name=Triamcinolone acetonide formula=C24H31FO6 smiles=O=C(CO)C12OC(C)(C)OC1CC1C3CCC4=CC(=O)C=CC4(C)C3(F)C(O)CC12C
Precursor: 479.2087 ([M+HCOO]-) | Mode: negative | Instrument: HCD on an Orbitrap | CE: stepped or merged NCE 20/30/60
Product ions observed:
479.207(72)|413.195(24) C24H29O6-|375.160(24)|357.149(7)|
337.143(32) C21H21O4-|265.122(4)|187.039(5)|44.998(100)
